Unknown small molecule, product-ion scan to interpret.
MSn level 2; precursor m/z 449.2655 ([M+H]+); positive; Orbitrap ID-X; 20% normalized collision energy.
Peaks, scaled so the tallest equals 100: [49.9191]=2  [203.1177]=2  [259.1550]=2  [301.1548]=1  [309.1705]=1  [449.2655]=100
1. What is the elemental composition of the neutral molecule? C25H32N6O2
2. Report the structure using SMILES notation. Cc1cc(C)nc(-n2nc(C(C)(C)C)cc2OCC(=O)N2CCN(c3ccccc3)CC2)n1
